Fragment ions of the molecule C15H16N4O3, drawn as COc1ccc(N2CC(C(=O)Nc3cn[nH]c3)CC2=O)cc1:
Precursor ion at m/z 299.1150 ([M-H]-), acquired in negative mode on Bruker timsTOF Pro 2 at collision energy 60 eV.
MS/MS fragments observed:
78.0362:0.08 <C5H4N->;
82.0291:0.08 <C4H4NO->;
91.0313:0.12;
94.0289:0.07 <C5H4NO->;
96.0096:0.06 <C4H2NO2->;
107.0243:0.08 <C5H3N2O->;
107.0385:0.10;
108.0201:1.00 <C4H2N3O->;
118.0288:0.06 <C7H4NO->;
120.0455:0.26 <C7H6NO->;
131.0380:0.06;
134.0246:0.91 <C7H4NO2->;
136.0523:0.54 <C6H6N3O->;
145.0263:0.06 <C7H3N3O->;
164.0457:0.14 <C7H6N3O2->;
164.0520:0.07
CCS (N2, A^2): 177.5
